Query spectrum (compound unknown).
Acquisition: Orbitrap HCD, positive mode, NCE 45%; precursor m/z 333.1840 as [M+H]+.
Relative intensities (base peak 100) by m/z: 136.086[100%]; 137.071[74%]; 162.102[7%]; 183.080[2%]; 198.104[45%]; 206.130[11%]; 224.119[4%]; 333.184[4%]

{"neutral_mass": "332.1761", "precursor_ion": "C16H22FN6O+", "fragments": "224.119 C11H15FN3O+; 198.104 C9H13FN3O+; 162.102 C9H12N3+; 137.071 C7H9N2O+; 136.086 C7H10N3+", "formula": "C16H21FN6O", "rdbe": "9", "groups": "aniline nitrogen, piperazine, pyrimidine, aryl fluoride", "smiles": "Cc1ccnc(N2CCN(c3nc(C(C)C)c(F)c(=O)[nH]3)CC2)n1"}
